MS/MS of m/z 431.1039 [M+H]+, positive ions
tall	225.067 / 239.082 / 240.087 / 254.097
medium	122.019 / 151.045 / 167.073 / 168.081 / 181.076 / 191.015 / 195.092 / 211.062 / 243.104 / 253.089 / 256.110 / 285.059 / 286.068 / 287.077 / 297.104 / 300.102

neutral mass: 430.0963
formula: C22H17F3N2O2S
groups: carboxylic acid, tertiary amine, thioether, benzene ring, pyridine, trifluoromethyl
smiles: CN1CC(=Cc2ccc(SC(F)(F)F)cc2)c2nc3ccccc3c(C(=O)O)c2C1
instrument: Bruker timsTOF Pro 2
collision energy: 60 eV
ccs: 206.1
